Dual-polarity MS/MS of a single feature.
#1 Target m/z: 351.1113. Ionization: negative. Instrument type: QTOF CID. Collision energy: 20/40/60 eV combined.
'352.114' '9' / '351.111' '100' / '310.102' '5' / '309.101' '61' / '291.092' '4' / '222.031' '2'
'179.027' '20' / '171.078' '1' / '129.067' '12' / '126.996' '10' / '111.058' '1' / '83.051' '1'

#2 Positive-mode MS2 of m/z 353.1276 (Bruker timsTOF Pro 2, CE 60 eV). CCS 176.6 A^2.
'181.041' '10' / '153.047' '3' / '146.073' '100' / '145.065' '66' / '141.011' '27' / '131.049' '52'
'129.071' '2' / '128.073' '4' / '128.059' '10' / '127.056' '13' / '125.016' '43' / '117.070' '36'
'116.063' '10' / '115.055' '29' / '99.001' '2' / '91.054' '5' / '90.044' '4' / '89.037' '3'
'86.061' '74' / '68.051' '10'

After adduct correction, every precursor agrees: 352.1186 from 351.1113 as [M-H]-, 352.1203 from 353.1276 as [M+H]+.
Q: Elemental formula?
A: C17H21ClN2O4
Q: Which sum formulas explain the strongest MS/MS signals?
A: from the [M-H]- precursor, 309.101 C15H18ClN2O3-; 291.092 C15H16ClN2O2-; 179.027 C10H8ClO-; 129.067 C5H9N2O2-; 126.996 C6H4ClO-
Q: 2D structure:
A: CC(=O)N1CC(O)CC1C(=O)NC1CCCOc2c(Cl)cccc21
